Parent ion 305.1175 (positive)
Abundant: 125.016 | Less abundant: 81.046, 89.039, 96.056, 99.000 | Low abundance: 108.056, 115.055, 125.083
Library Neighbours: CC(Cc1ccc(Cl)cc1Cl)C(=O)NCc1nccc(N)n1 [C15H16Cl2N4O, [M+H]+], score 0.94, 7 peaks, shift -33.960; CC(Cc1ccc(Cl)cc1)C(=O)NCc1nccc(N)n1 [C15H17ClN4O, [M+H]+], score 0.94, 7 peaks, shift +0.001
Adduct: [M+H]+
Formula: C15H17ClN4O
Name: N-[(4-aminopyrimidin-2-yl)methyl]-3-(2-chlorophenyl)-2-methylpropanamide
Smiles: CC(Cc1ccccc1Cl)C(=O)NCc1nccc(N)n1
Instrument: Bruker timsTOF Pro 2
Collision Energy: 60 eV
Ccs: 166.5
